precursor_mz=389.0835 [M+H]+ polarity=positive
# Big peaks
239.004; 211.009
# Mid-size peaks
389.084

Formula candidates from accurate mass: C18H17ClN4O2S (+0.4 ppm), C10H21ClF3N2O6P (-4.0 ppm), C14H16F4O8 (-4.9 ppm); 107 CHNOPSFCl formulas within 5 ppm
Molecular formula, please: C18H17ClN4O2S
Report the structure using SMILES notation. c1ccc2sc(N(C)CC(=O)Nc3ccc(NC(C)=O)cc3)nc2c1Cl
Instrument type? Orbitrap ID-X
CE: 20% (normalized)
